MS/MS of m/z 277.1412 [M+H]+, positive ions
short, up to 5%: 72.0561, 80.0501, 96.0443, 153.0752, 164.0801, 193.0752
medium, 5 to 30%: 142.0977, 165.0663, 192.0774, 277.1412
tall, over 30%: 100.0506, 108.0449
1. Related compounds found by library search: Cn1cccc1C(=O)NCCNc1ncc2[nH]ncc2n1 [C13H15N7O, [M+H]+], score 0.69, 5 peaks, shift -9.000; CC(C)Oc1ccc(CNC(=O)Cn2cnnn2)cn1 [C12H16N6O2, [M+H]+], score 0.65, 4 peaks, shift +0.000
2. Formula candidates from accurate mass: C12H16N6O2 (+1.6 ppm), C9H17FN6O3 (-2.5 ppm), C12H24N2OS2 (+3.3 ppm), C14H25ClOS (+8.9 ppm), C13H25O2PS (+9.5 ppm); 20 CHNOPSFCl formulas within 10 ppm
3. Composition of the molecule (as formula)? C12H16N6O2
4. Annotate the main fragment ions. 165.0663 C8H9N2O2+; 108.0449 C6H6NO+; 80.0501 C5H6N+
5. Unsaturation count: 8
6. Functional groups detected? amide, pyridine
7. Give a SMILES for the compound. CC(C)Oc1ncccc1CNC(=O)Cn1cnnn1
8. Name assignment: N-{[2-(propan-2-yloxy)pyridin-3-yl]methyl}-2-(1H-1,2,3,4-tetrazol-1-yl)acetamide
9. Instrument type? Bruker timsTOF Pro 2
10. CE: 20 eV
11. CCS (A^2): 163.2
